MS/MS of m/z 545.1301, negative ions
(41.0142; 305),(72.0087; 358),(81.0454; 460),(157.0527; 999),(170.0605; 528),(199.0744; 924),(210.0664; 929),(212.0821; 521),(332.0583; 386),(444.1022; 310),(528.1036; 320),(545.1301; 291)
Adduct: [M-H]-
Formula: C25H22ClF3N6O3
Class: Carboxylic acids and derivatives / Amino acids, peptides, and analogues
Name: Telotristat
Smiles: c1c(Cl)ccc(C(Oc2cc(-c3ccc(CC(N)C(=O)O)cc3)nc(N)n2)C(F)(F)F)c1-n1ccc(C)n1
Instrument: Orbitrap ID-X, MSn scans merged into one pseudo-MS2
Collision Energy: NCE 20/30/40/60 merged
